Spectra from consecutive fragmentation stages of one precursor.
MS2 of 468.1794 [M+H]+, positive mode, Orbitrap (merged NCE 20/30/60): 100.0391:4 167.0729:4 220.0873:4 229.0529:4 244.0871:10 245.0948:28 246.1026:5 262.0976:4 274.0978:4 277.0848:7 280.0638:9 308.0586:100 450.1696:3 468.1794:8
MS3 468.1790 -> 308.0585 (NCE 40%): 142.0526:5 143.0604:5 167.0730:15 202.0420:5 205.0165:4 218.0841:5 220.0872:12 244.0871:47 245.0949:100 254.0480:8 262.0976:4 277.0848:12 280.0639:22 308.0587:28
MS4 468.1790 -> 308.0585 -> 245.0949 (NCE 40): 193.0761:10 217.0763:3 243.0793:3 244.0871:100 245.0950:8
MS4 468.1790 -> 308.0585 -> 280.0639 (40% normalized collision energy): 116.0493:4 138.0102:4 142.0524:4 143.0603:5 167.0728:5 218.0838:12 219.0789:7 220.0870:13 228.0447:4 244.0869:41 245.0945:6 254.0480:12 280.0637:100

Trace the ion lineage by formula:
C24H27ClN5O3+ -(C7H16N2O2)-> C17H11ClN3O+ -(CClO)-> C16H11N3+
C24H27ClN5O3+ -(C7H16N2O2)-> C17H11ClN3O+ -(CO)-> C16H11ClN3+
Write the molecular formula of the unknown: C24H26ClN5O3
Structure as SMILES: N(O)C(=O)CCCCCCNC(=O)c1cnc(N(c2ccccc2)c2ccccc2Cl)nc1
Chemical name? Citarinostat
